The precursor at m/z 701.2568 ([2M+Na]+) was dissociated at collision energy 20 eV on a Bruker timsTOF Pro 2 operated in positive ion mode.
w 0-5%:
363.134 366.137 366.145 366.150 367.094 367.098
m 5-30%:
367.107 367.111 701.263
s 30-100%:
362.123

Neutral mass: 339.1331. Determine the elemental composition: C17H17N5O3. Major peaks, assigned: 362.123 C17H17N5NaO3+. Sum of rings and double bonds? 12.
